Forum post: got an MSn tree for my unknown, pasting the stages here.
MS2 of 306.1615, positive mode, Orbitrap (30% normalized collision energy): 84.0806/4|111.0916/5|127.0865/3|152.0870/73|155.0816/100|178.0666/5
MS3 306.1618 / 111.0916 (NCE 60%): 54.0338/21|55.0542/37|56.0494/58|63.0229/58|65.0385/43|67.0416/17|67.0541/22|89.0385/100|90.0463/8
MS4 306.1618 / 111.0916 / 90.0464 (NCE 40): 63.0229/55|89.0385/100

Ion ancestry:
C16H21FN3O2+, minus C10H10FNO2 gives C6H11N2+
ADDUCT	[M+H]+
FORMULA	C16H20FN3O2
SMILES	O=C1NCCCCC1NC(=O)N1CCc2c(F)cccc2C1
